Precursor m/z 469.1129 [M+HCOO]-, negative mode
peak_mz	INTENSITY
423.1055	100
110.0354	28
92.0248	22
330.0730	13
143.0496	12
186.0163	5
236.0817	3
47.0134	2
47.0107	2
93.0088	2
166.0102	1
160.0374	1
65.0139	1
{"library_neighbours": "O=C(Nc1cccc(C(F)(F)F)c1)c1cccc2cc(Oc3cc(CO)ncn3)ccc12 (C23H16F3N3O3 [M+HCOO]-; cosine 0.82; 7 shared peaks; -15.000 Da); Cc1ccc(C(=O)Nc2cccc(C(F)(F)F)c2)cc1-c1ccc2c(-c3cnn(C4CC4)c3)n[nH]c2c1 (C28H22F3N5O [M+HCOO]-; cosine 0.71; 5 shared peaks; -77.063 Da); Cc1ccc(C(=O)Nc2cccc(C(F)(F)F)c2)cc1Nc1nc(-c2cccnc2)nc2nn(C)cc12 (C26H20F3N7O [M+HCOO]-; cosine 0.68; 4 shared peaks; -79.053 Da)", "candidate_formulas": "C22H15F3N4O2 (0.0 ppm), C19H24F4O2S2 (-1.6 ppm), C11H18ClFN10O5 (+3.0 ppm), C11H26ClN4O9P (+5.0 ppm); 124 CHNOPSFCl formulas within 5 ppm", "formula": "C22H15F3N4O2", "smiles": "Nc1nccc(Oc2ccc3c(C(=O)Nc4cccc(C(F)(F)F)c4)cccc3c2)n1", "instrument": "Orbitrap ID-X", "collision_energy": "NCE 15/20/60 merged"}
